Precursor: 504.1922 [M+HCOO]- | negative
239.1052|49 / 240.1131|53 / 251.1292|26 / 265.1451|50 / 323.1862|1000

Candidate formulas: C22H29N5O4S (-0.1 ppm), C14H28ClF6N7O (-1.8 ppm), C23H30FN5S2 (+2.9 ppm), C19H35F2NO5S2 (+3.3 ppm); 87 CHNOPSFCl formulas within 5 ppm
Neutral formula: C22H29N5O4S
RDB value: 11
Predicted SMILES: CCNC(=O)Nc1ccc(-c2nc(N3CCOCC3C)c3c(n2)C(C)(C)S(=O)(=O)C3)cc1
Instrument: Orbitrap ID-X
Energy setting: 60% (normalized)
